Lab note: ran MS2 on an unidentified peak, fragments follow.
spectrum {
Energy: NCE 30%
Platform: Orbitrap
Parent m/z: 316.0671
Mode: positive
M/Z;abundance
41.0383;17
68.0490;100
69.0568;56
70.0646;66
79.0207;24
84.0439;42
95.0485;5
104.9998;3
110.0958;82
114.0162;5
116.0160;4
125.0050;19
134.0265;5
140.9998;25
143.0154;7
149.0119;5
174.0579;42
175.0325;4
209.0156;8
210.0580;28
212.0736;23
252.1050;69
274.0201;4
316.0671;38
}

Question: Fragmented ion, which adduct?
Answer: [M+H]+
Question: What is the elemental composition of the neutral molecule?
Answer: C13H17NO4S2
Question: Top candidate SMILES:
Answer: O=S(=O)(c1ccccc1)C1CCN(S(=O)(=O)C2CC2)C1
